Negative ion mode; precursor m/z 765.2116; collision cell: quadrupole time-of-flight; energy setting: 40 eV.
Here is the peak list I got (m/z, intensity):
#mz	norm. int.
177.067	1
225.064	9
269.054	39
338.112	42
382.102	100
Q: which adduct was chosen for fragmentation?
[2M-H]-
Top-ranked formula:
C17H16F3N3O4
Putative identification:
4-{5-methyl-1-[3-(trifluoromethyl)phenyl]-1H-pyrazole-4-carbonyl}morpholine-3-carboxylic acid
What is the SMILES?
Cc1c(C(=O)N2CCOCC2C(=O)O)cnn1-c1cccc(C(F)(F)F)c1
